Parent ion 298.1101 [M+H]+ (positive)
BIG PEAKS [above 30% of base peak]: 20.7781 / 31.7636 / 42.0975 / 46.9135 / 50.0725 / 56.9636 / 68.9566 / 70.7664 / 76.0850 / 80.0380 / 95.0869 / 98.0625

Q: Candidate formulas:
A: C18H11N5 (+4.6 ppm), C14H17ClFN3O (-5.4 ppm), C9H14F3N5O3 (-6.9 ppm), C9H17ClFN5O3 (+8.2 ppm); 32 CHNOPSFCl formulas within 10 ppm
Q: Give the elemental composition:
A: C14H17ClFN3O
Q: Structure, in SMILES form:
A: CC(C)c1nnc(CNC(C)c2ccc(F)cc2Cl)o1
Q: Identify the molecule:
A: [(1R)-1-(2-chloro-4-fluorophenyl)ethyl]({[5-(propan-2-yl)-1,3,4-oxadiazol-2-yl]methyl})amine
Q: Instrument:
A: Bruker timsTOF Pro 2
Q: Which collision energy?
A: 20/40/60 eV combined
Q: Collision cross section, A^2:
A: 237.8
